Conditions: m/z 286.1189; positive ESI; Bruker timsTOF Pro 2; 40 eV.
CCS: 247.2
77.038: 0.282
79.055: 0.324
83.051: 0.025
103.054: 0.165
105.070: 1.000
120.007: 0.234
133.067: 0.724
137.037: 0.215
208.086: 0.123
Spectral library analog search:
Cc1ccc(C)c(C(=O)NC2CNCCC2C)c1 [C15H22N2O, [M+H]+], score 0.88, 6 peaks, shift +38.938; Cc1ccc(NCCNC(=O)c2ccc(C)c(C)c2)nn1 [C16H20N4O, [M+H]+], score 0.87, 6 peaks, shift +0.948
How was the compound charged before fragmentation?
[M+H]+
Assigned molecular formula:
C15H15N3O3
Which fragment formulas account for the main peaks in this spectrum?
133.067 C9H9O+, 120.007 C6H2NO2+, 105.070 C8H9+, 79.055 C6H7+, 77.038 C6H5+
Groups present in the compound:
amide; benzene ring
SMILES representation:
c1cccc2c1OCCC2NC(=O)c1c[nH]c(C(N)=O)c1
Proposed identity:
N4-(3,4-dihydro-2H-1-benzopyran-4-yl)-1H-pyrrole-2,4-dicarboxamide
